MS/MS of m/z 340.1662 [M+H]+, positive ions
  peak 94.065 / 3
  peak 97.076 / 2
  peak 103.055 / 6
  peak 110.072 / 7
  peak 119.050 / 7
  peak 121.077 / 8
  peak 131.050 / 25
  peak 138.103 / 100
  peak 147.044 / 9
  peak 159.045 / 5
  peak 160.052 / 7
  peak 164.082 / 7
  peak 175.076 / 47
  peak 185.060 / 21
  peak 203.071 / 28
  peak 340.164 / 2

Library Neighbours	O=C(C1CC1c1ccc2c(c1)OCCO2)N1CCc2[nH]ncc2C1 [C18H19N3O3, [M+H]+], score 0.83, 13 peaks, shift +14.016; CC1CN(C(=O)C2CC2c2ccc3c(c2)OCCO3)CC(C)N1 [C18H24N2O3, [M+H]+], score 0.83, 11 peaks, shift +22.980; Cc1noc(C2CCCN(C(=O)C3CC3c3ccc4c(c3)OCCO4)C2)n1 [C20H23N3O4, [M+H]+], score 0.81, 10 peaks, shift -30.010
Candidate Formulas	C19H21N3O3 (+1.9 ppm), C18H26ClNO3 (-3.5 ppm), C7H21F4N9S (+3.7 ppm), C13H22N7O2P (+4.9 ppm); 44 CHNOPSFCl formulas within 10 ppm
Formula	C19H21N3O3
Smiles	Cn1nc2c(c1NC(=O)C1CC1c1ccc3c(c1)OCCO3)CCC2
Instrument	Bruker timsTOF Pro 2
Collision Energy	40 eV
Ccs	193.3
